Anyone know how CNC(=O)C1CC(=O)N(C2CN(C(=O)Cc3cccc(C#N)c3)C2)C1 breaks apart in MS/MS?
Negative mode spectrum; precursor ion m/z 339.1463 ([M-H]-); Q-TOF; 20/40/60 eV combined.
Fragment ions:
# high (30-100%)
112.0403
# mid (5-30%)
84.0461,226.0982
# low (0-5%)
142.0300,339.1464
